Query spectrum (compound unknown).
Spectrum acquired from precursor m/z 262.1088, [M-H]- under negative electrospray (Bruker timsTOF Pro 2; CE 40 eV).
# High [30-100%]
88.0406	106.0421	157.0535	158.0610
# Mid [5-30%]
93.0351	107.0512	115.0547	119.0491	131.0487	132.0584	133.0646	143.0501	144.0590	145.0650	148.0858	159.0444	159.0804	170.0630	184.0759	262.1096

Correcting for [M-H]-, the parent compound comes out at 262.1088 + 1.0073 = 263.1161 Da.
10 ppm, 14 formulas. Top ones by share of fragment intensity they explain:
C14H17NO4 +1.2 ppm, 98%
C8H18N5O3P +5.1 ppm, 100%
C7H14FN7O3 +7.1 ppm, 99%
C12H14FN5O -8.2 ppm, 86%
Candidate C14H17NO4 preferred (+1.2 ppm, RDBE 7); candidates such as C8H18N5O3P achieve the same coverage only with more heteroatom kinds.
Fragment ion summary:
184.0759 C12H10NO-, loss of C2H6O3
158.0610 C10H8NO-, loss of C4H8O3
157.0535 C10H7NO-, loss of C4H9O3
133.0646 C9H9O-, loss of C5H7NO3
119.0491 C8H7O-, loss of C6H9NO3
106.0421 C7H6O-, loss of C7H10NO3
88.0406 C3H6NO2-, loss of C11H10O2
Each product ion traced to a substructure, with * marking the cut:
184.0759 *c1ccccc1C1CC1C(=O)NC(*)C
158.0610 *NC(=O)C1CC1c1ccccc1*
157.0535 *NC(=O)C1CC1c1ccccc1*
119.0491 *C(*)c1ccccc1OC
Output: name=(2R)-2-{[2-(2-methoxyphenyl)cyclopropyl]formamido}propanoic acid; formula=C14H17NO4; smiles=COc1ccccc1C1CC1C(=O)NC(C)C(=O)O
